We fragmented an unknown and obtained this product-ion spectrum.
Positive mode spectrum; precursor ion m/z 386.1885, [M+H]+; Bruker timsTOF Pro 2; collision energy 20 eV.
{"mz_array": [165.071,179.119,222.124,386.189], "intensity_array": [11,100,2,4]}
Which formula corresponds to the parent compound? C21H24FN3O3
Can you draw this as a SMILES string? O=C(NC1CCCOc2ccc(F)cc21)N1CCN(c2ccccc2O)CC1
